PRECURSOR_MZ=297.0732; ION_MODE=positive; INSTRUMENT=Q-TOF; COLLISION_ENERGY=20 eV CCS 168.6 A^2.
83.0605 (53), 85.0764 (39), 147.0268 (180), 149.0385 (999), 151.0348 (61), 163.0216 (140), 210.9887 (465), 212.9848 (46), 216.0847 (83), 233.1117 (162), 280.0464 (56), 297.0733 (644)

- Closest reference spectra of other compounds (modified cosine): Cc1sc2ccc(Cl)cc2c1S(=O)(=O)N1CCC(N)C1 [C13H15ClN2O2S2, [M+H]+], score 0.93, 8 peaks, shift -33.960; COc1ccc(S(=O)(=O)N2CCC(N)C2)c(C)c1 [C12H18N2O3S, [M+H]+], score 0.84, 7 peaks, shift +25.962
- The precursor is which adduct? [M+H]+
- neutral_monoisotopic_mass: 296.0653
- Assigned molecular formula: C13H16N2O2S2
- Parent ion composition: C13H17N2O2S2+
- SMILES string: Cc1sc2ccccc2c1S(=O)(=O)N1CCC(N)C1
